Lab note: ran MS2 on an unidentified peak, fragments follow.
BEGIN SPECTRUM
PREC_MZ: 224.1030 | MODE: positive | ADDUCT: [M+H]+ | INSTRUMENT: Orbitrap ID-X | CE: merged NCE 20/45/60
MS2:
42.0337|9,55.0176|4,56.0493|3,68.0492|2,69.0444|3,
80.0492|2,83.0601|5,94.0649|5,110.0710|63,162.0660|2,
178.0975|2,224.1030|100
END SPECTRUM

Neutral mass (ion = [M+H]+): 224.1030 - 1.0073 = 223.0957 Da.
Neutral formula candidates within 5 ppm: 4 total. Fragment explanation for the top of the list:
C10H13N3O3 +0.1 ppm, 100%
C8H15F2N3S +1.1 ppm, 92%
C5H14ClN7O +4.0 ppm, 28%
The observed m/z 55.0176 matches C3H3O+, which is contained in C10H13N3O3 and absent from C8H15F2N3S.
Chosen: C10H13N3O3. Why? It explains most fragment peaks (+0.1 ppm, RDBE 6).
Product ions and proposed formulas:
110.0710 C5H8N3+, loss of C5H6O3
83.0601 C4H7N2+, loss of C6H7NO3
69.0444 C3H5N2+, loss of C7H9NO3
55.0176 C3H3O+, loss of C7H11N3O2
42.0337 C2H4N+, loss of C8H10N2O3
Substructure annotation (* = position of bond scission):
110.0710 *CN(*)c1cnn(C)c1
83.0601 *c1cnn(C)c1
69.0444 *c1cnn(*)c1
55.0176 *CCC(*)=O
Output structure Cn1cc(N2CC(C(=O)O)CCC2=O)cn1, formula C10H13N3O3.
